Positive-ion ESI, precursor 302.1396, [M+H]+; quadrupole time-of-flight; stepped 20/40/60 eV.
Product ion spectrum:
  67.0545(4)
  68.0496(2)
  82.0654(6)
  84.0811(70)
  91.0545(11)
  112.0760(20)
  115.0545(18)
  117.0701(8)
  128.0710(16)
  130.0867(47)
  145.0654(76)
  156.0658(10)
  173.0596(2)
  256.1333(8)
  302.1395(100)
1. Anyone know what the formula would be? C17H19NO4
2. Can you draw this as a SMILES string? Cc1ccc2c(CC(=O)N3CCC(C)(C(=O)O)C3)coc2c1
3. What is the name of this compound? 3-methyl-1-[2-(6-methyl-1-benzofuran-3-yl)acetyl]pyrrolidine-3-carboxylic acid
